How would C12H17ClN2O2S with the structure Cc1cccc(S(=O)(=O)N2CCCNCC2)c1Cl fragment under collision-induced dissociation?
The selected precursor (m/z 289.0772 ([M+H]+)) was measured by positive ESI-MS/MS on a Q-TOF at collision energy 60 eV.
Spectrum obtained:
68.0503 3 C4H6N+
70.0661 3 C4H8N+
85.0768 7 C4H9N2+
89.0396 13 C7H5+
90.0476 3 C7H6+
99.0006 10
99.0930 100 C5H11N2+
125.0161 37
CCS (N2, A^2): 161.7
